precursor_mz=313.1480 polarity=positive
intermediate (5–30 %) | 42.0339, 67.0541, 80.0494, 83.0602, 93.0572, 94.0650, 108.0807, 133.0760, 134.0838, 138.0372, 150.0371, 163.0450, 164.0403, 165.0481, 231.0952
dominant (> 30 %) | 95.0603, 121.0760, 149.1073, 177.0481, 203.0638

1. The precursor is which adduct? [M+H]+
2. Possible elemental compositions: C17H20N4S (-0.5 ppm), C15H22FN2O2P (+1.4 ppm), C14H21FN4OS (-4.1 ppm); 16 CHNOPSFCl formulas within 5 ppm
3. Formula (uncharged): C17H20N4S
4. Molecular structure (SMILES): Cc1cccc2sc(N3CCCCC3c3cnn(C)c3)nc12
5. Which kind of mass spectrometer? Orbitrap ID-X
6. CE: NCE 60
